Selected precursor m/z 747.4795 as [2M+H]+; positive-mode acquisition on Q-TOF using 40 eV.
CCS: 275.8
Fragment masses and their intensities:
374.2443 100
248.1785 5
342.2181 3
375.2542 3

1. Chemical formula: C21H31N3O3
2. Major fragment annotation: 374.2443 C21H32N3O3+, 342.2181 C20H28N3O2+
3. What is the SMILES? COC1(CC(=O)Nc2ccc(C)c(NC(=O)CN3CCCCC3)c2)CCC1
4. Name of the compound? 2-(1-methoxycyclobutyl)-N-{4-methyl-3-[2-(piperidin-1-yl)acetamido]phenyl}acetamide
